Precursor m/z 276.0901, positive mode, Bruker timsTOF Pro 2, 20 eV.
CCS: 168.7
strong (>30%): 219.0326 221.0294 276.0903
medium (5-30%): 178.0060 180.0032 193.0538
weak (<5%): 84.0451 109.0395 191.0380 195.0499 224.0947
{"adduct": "[M+H]+", "formula": "C14H14ClN3O", "name": "1-(4-chlorophenyl)-N-cyclopropyl-3-methyl-1H-pyrazole-4-carboxamide", "smiles": "Cc1nn(-c2ccc(Cl)cc2)cc1C(=O)NC1CC1"}
